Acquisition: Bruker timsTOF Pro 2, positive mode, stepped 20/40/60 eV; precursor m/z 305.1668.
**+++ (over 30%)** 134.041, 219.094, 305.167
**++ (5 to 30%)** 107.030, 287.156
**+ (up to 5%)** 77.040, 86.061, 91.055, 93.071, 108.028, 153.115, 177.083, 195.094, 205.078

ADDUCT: [M+H]+
NEUTRAL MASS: 304.1587
FRAGMENTS: 287.156 C17H20FN2O+, 219.094 C12H12FN2O+, 177.083 C10H10FN2+, 134.041 C8H5FN+, 107.030 C7H4F+
NEUTRAL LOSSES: H2O (water) to 287.156
FORMULA: C17H21FN2O2
GROUPS: alcohol; tertiary amine; nitrile; benzene ring; morpholine; aryl fluoride
SMILES: N#Cc1cc(CN2CCOCC2C2CCCC2O)ccc1F
NAME: 2-fluoro-5-{[3-(2-hydroxycyclopentyl)morpholin-4-yl]methyl}benzonitrile
